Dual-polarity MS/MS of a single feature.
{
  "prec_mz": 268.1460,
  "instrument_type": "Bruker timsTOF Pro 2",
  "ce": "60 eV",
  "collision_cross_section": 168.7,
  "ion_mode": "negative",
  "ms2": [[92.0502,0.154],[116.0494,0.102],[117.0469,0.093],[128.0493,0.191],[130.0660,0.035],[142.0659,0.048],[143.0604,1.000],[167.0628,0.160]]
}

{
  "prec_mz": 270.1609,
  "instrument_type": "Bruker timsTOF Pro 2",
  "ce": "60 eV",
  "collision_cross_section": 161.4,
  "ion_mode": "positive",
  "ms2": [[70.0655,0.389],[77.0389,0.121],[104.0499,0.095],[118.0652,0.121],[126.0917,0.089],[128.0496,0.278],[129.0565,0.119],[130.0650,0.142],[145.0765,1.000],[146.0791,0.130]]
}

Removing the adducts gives 269.1533 from 268.1460 as [M-H]-, 269.1536 from 270.1609 as [M+H]+.
Proposed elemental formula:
C16H19N3O
Assign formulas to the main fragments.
from the [M-H]- precursor, 167.0628 C11H7N2-, 143.0604 C9H7N2-, 142.0659 C10H8N-, 128.0493 C9H6N-, 92.0502 C6H6N-
Elucidated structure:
CCC(=O)N1CCC(Nc2ccnc3ccccc23)C1
Molecule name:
1-{3-[(quinolin-4-yl)amino]pyrrolidin-1-yl}propan-1-one
